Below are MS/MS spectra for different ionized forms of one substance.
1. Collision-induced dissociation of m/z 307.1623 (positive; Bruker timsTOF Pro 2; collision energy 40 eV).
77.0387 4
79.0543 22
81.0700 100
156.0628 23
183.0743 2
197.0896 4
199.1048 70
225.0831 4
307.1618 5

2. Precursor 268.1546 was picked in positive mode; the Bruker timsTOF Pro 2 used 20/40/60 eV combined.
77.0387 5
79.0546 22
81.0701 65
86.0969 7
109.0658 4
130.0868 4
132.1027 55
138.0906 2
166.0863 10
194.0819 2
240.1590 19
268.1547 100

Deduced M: 284.1731 from 307.1623 as [M+Na]+, 284.1739 from 268.1546 as [M+H-NH3]+.
{"formula": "C14H24N2O4", "fragments": "from the [M+Na]+ precursor, 225.0831 C8H14N2NaO4+; 197.0896 C7H14N2NaO3+; 81.0700 C6H9+; 79.0543 C6H7+; 77.0387 C6H5+", "smiles": "CC(C)CN(CC(N)=O)C(=O)C1CCCC(C(=O)O)C1"}
